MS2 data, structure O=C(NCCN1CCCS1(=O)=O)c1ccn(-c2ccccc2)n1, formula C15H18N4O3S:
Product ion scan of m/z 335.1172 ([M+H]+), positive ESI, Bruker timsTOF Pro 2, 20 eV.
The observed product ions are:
m/z 148.043, Int. 31 = C5H10NO2S+
m/z 150.039, Int. 3
m/z 171.056, Int. 56 = C10H7N2O+
m/z 214.098, Int. 100 = C12H12N3O+
m/z 317.112, Int. 3 = C15H17N4O2S+
m/z 335.118, Int. 97 = C15H19N4O3S+
CCS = 177.1
